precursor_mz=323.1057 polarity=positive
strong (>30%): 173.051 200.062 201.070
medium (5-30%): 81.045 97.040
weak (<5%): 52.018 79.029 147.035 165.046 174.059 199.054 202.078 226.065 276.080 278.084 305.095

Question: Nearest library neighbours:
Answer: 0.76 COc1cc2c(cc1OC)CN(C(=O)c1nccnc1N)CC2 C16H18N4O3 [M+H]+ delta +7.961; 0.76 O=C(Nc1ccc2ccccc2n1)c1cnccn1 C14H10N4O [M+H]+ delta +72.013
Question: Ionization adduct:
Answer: [M+H]+
Question: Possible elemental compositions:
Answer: C13H20FO6P (+0.8 ppm), C16H11FN6O (+1.8 ppm), C12H16F2N2O6 (+2.4 ppm), C7H18Cl2F2N8 (-4.8 ppm); 36 CHNOPSFCl formulas within 5 ppm
Question: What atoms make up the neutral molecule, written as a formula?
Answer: C16H11FN6O
Question: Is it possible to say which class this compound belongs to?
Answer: Organoheterocyclic compounds > Diazanaphthalenes > Benzodiazines
Question: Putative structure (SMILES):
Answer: c1nccnc1C(=O)NNc1nc2cc(F)ccc2n2cccc12
Question: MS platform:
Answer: Orbitrap ID-X
Question: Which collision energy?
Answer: NCE 60
